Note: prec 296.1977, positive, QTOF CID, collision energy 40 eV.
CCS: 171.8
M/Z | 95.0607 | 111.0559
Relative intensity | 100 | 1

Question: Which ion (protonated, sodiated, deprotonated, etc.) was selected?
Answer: [M+H]+
Question: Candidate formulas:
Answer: C13H30NO4P (-2.8 ppm), C15H25N3O3 (+2.8 ppm), C8H22FN9O2 (+8.0 ppm), C12H29N3O3S (-8.6 ppm); 14 CHNOPSFCl formulas within 10 ppm
Question: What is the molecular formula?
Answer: C15H25N3O3
Question: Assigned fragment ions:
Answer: 95.0607 C5H7N2+
Question: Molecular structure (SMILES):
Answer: CCOCC1CCCCN1C(=O)COCc1ccnn1C
